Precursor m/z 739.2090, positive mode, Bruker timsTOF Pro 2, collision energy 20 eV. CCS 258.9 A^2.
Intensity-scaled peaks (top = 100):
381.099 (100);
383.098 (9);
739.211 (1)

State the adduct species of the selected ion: [2M+Na]+. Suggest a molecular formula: C16H20ClFN2O4.
